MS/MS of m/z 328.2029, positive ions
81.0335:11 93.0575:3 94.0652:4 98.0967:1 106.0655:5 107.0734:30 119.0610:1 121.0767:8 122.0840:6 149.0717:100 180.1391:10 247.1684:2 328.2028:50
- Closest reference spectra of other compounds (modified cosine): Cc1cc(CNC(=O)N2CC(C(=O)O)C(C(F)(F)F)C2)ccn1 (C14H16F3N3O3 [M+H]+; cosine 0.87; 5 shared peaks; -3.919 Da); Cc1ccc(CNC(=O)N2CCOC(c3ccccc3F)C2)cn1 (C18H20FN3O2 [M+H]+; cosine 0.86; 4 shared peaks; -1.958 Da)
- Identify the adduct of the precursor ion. [M+H]+
- neutral_monoisotopic_mass: 327.1947
- Formula: C19H25N3O2
- Identify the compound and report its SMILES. Cc1cnccc1CNC(=O)N(Cc1ccoc1)C1CCCCC1
- Which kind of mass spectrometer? Bruker timsTOF Pro 2
- Energy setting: 20/40/60 eV combined
- CCS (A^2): 186.4
